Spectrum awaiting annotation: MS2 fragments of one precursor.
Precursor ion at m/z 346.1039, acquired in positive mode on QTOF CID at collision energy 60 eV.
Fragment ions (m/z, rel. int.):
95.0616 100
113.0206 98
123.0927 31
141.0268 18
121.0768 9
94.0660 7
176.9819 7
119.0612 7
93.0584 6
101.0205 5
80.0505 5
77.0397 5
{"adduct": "[M+H]+", "formula": "C14H17F2N3O3S", "smiles": "Cn1cc(CC(CO)CNS(=O)(=O)c2cc(F)ccc2F)cn1"}
